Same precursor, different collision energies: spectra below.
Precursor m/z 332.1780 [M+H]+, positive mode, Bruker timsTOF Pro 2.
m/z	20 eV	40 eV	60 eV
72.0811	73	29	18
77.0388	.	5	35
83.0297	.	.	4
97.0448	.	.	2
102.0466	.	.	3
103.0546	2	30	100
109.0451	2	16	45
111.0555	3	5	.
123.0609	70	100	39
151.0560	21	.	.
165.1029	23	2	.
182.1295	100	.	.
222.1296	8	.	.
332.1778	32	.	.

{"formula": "C18H22FN3O2", "smiles": "CC(C)C(NC(=O)CCc1ccccc1F)c1nc(C2CC2)no1"}
